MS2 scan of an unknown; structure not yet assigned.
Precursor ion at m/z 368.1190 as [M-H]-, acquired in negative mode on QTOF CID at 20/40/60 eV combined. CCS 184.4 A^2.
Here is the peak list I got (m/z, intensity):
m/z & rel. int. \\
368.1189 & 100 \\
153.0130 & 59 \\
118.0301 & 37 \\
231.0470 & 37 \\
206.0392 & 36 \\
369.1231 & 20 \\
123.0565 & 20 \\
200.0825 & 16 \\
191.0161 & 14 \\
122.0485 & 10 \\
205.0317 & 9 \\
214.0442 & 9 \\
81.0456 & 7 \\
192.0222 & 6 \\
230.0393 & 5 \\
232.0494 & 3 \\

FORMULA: C18H19N5O2S
SMILES: C(C=C)n1c(SCc2nc(C)cc(O)n2)nnc1-c1ccccc1OC
